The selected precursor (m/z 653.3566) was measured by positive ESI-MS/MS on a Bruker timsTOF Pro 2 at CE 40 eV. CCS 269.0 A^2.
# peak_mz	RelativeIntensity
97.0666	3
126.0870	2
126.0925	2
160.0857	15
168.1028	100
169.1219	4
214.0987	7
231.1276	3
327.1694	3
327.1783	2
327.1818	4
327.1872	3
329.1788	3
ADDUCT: [2M+H]+
FORMULA: C18H22N4O2
FRAGMENTS: 327.1818 C18H23N4O2+; 214.0987 C12H12N3O+; 168.1028 C9H14NO2+; 160.0857 C9H10N3+
NAME: 3-(cyclopentylformamido)-N-[3-(1H-pyrazol-5-yl)phenyl]propanamide
SMILES: O=C(CCNC(=O)C1CCCC1)Nc1cccc(-c2ccn[nH]2)c1
